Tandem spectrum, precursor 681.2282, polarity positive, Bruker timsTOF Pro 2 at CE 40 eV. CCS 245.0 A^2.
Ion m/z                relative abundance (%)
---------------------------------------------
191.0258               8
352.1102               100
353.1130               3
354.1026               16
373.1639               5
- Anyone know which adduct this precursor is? [2M+Na]+
- Write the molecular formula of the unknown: C17H19N3O2S
- What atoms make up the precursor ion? C34H38N6NaO4S2+
